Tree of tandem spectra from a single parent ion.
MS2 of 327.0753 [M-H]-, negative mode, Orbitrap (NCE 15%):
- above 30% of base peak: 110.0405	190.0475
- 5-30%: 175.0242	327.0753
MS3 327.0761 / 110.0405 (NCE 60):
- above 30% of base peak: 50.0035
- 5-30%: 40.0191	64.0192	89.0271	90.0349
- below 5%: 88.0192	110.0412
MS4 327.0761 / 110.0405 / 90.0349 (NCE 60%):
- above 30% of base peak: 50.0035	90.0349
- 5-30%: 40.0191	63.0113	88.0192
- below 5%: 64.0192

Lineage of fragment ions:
C15H11F4N2O2-, minus C9H6F3NO2 gives C6H5FN-, minus FH gives C6H4N-
Question: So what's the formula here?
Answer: C15H12F4N2O2
Question: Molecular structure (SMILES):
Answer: COc1ccc(C(F)(F)F)cc1NC(=O)Nc1ccccc1F
